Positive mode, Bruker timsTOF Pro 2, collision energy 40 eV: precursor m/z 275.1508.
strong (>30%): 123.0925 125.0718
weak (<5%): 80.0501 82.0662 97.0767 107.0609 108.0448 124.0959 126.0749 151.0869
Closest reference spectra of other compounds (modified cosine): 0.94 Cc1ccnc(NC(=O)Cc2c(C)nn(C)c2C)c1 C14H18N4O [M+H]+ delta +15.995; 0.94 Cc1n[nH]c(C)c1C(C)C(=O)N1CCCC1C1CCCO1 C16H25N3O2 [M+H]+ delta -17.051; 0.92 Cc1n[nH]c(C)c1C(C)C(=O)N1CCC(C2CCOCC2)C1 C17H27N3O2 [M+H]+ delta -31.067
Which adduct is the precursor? [M+H]+
Neutral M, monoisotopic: 274.1430
Formula: C14H18N4O2
Peak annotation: 151.0869 C8H11N2O+; 125.0718 C6H9N2O+; 123.0925 C7H11N2+; 108.0448 C6H6NO+
Canonical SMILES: c1(C(C)C(=O)Nc2nc(C)ccc2O)c(C)n[nH]c1C
Known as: 2-(3,5-dimethyl-1H-pyrazol-4-yl)-N-(3-hydroxy-6-methylpyridin-2-yl)propanamide
